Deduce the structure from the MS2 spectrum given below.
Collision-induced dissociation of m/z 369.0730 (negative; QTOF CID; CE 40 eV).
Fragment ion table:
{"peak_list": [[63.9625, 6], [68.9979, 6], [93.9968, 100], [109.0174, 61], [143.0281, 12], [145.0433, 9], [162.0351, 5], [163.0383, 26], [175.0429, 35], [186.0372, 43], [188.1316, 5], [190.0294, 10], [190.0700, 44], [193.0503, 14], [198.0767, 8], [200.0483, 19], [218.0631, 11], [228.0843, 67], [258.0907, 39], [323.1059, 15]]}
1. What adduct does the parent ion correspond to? [M-H]-
2. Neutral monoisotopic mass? 370.0799
3. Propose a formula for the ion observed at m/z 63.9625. O2S-
4. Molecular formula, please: C16H16F2N2O4S
5. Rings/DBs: 9
6. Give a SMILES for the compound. CNS(=O)(=O)c1cc(C(=O)N(Cc2ccc(F)cc2F)C2CC2)co1
